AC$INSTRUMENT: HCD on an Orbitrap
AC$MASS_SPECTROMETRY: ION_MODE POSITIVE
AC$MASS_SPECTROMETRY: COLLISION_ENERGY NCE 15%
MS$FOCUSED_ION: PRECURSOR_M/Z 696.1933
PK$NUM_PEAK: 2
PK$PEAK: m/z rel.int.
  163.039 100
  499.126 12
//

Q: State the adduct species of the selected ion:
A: [M+NH4]+
Q: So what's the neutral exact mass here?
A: 678.1585
Q: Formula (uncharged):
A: C34H30O15
Q: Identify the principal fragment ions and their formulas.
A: 499.126 C25H23O11+, 163.039 C9H7O3+
Q: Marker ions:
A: 163.039 = caffeoyl acylium
Q: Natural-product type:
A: Shikimates and Phenylpropanoids; Phenylpropanoids (C6-C3); Cinnamic acids and derivatives
Q: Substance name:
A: 3,4,5-tricaffeoylquinic acid
Q: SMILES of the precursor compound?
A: O=C(C=Cc1ccc(O)c(O)c1)OC1CC(O)(C(=O)O)CC(OC(=O)C=Cc2ccc(O)c(O)c2)C1OC(=O)C=Cc1ccc(O)c(O)c1
